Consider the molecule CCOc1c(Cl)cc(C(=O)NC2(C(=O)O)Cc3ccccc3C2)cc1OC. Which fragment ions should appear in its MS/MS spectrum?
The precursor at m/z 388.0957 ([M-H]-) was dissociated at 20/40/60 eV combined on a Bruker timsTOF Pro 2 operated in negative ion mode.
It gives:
mid-size peaks (5 to 30%) | 228.043 [C10H11ClNO3-]; 115.055 [C9H7-]; 264.103 [C17H14NO2-]; 248.072; 155.998 [C7H5ClO2-]; 159.045 [C10H7O2-]
big peaks (over 30%) | 388.096 [C20H19ClNO5-]; 344.106 [C19H19ClNO3-]
Ion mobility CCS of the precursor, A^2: 200.5
